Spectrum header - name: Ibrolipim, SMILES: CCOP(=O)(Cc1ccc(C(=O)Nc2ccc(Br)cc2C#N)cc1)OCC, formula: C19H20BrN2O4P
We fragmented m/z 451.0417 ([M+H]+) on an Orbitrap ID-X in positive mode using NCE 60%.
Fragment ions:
91.054 59 C7H7+
118.041 34
173.036 17
181.005 26
194.955 17 C7H4BrN2+
199.015 100
222.950 16 C8H4BrN2O+
314.006 9
